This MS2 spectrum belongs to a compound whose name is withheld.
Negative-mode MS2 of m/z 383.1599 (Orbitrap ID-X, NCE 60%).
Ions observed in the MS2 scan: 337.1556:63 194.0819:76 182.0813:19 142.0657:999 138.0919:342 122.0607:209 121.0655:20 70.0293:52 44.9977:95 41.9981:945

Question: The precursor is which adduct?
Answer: [M+HCOO]-
Question: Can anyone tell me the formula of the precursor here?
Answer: C21H23N2O5-
Question: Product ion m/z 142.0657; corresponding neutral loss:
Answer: C11H15NO5
Question: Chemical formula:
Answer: C20H22N2O3
Question: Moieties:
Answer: carboxylic acid; amide; benzene ring; pyridine
Question: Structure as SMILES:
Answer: c1ccc2ncc(CCNC(=O)C34CCC(C(=O)O)(CC3)C4)cc2c1
